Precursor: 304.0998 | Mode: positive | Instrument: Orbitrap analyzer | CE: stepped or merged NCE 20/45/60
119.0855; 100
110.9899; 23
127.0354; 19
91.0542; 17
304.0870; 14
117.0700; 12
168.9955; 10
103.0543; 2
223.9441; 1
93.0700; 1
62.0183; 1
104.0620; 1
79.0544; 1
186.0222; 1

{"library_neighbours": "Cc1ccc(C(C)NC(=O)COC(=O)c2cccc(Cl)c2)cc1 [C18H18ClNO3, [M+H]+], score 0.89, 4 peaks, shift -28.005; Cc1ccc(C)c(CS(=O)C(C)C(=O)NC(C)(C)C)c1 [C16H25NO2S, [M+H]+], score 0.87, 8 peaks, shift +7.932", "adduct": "[M+H]+", "candidate_formulas": "C8H21N3O5S2 (+0.9 ppm), C16H17NO3S (-1.3 ppm), C11H17F4NO2S (+3.0 ppm), C16H15ClFN3 (-4.4 ppm); 23 CHNOPSFCl formulas within 5 ppm", "formula": "C16H17NO3S", "rdbe": "9", "smiles": "Cc1ccc(C(C)NC(=O)COC(=O)c2cccs2)cc1"}
